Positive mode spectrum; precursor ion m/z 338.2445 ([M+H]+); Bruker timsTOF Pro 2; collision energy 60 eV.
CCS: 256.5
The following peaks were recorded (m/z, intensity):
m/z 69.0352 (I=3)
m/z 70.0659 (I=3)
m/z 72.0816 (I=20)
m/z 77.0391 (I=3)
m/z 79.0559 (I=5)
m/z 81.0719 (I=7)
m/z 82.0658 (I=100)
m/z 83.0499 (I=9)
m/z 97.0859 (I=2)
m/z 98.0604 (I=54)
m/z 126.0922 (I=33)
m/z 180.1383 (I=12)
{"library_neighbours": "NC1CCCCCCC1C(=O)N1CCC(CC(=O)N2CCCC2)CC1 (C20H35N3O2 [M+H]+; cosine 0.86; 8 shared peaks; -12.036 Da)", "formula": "C18H31N3O3", "fragments": "126.0922 C7H12NO+, 98.0604 C5H8NO+, 82.0658 C5H8N+", "groups": "amide, alcohol, urea, piperidine, pyrrolidine", "smiles": "O=C(CC1CCN(C(=O)NC2CCC(O)CC2)CC1)N1CCCC1"}
